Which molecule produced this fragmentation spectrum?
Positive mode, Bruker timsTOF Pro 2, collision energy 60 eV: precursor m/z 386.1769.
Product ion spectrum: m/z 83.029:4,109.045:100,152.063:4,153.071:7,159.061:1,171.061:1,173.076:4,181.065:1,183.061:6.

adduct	[M+H]+
neutral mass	385.1689
precursor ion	C22H25FNO4+
fragments	183.061 C13H8F+; 173.076 C12H10F+; 109.045 C7H6F+
formula	C22H24FNO4
smiles	O=C(c1cccc(OCc2ccc(F)cc2)c1)N1CCC(C(=O)OCC)CC1
